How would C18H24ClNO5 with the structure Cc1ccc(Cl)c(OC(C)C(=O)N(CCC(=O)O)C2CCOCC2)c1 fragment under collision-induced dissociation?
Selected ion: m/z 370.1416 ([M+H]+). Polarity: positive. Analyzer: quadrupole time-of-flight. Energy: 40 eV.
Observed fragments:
Large [>30%]: 169.0417 [C9H10ClO+]. Medium [5-30%]: 105.0703 [C8H9+], 114.0918 [C6H12NO+], 134.0730, 141.0469 [C8H10Cl+]. Small [<5%]: 85.0654 [C5H9O+], 126.0554 [C6H8NO2+], 128.0710 [C6H10NO2+].
